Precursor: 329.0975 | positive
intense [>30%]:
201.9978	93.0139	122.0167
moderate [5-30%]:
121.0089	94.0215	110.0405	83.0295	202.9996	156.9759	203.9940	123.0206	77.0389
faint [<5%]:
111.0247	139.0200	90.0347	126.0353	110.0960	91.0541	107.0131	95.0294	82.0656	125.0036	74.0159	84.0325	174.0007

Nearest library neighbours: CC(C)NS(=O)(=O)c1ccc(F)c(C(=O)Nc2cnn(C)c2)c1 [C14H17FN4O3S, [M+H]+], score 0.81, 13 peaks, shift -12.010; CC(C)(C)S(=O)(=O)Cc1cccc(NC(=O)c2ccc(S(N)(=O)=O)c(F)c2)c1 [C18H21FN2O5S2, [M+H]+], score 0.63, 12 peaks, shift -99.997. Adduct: [M+H]+. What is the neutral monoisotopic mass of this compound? 328.0893. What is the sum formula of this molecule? C14H17FN2O4S. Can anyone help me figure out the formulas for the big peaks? 201.9978 C7H5FNO3S+; 122.0167 C7H3FO+; 93.0139 C6H2F+. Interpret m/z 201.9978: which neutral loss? C7H13NO. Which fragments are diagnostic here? 77.0389 = phenyl. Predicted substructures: amide; sulfonamide; benzene ring; pyrrolidine; aryl fluoride. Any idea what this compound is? 4-fluoro-3-{7-oxa-1-azaspiro[4.4]nonane-1-carbonyl}benzene-1-sulfonamide. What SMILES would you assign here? NS(=O)(=O)c1ccc(F)c(C(=O)N2CCCC23CCOC3)c1. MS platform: Bruker timsTOF Pro 2. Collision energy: 60 eV. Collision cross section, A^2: 174.1.
